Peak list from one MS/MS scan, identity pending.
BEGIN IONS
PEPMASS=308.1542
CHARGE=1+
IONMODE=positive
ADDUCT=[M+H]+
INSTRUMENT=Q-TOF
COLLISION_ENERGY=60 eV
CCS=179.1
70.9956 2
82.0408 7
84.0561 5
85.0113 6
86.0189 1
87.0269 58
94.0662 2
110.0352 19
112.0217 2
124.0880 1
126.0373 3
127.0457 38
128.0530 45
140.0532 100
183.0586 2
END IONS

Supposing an [M+H]+ ion, M works out to 308.1542 - 1.0073 = 307.1469 Da.
Mass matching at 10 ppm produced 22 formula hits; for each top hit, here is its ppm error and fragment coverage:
C14H21N5OS +0.8 ppm, 99%
C11H22FN5O2S -2.9 ppm, 100%
C12H26N3O2PS -4.6 ppm, 100%
C13H26ClN3OS -5.2 ppm, 92%
Result: C14H21N5OS (+0.8 ppm, RDBE 7). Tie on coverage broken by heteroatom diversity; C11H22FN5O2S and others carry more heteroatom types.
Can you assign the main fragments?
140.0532 C7H10NS+, loss of C7H12N4O
128.0530 C6H10NS+, loss of C8H12N4O
127.0457 C6H9NS+, loss of C8H13N4O
126.0373 C6H8NS+, loss of C8H14N4O
110.0352 C4H4N3O+, loss of C10H18N2S
84.0561 C3H6N3+, loss of C11H16N2OS
82.0408 C3H4N3+, loss of C11H18N2OS
Each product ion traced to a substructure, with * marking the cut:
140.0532 *CCc1nc(C)c(C)s1
128.0530 *Cc1nc(C)c(C)s1
127.0457 *Cc1nc(C)c(C)s1
126.0373 *Cc1nc(C)c(C)s1
On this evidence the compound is 1-[2-(4,5-dimethyl-1,3-thiazol-2-yl)ethyl]-3-[1-(propan-2-yl)-1H-pyrazol-4-yl]urea (C14H21N5OS), SMILES c1(NC(=O)NCCc2nc(C)c(C)s2)cnn(C(C)C)c1.
